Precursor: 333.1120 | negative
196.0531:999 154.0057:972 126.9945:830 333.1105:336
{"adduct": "[M-H]-", "formula": "C16H19ClN4O2", "precursor_ion": "C16H18ClN4O2-", "groups": "urea; benzene ring; pyrazole; aryl chloride", "smiles": "Cn1cc(CNC(=O)NC2CCCOc3cc(Cl)ccc32)cn1", "instrument": "Bruker timsTOF Pro 2", "collision_energy": "20/40/60 eV combined", "ccs": "176.7"}
